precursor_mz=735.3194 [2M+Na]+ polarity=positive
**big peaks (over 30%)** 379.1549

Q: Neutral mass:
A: 356.1649
Q: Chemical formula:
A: C19H21FN4O2
Q: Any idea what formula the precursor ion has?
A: C38H42F2N8NaO4+
Q: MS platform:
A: Bruker timsTOF Pro 2
Q: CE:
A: 20/40/60 eV combined
Q: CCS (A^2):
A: 260.3
